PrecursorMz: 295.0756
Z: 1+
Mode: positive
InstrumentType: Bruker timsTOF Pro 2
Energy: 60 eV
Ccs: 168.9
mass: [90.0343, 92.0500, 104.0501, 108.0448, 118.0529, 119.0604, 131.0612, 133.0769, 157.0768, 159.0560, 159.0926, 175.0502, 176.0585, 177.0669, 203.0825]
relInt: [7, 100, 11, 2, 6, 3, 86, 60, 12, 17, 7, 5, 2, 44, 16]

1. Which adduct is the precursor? [M+H]+
2. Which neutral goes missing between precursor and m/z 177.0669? C4H6O2S
3. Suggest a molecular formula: C13H14N2O4S
4. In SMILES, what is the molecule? Cc1nc2cc(C(=O)O)ccc2n1C1CCS(=O)(=O)C1
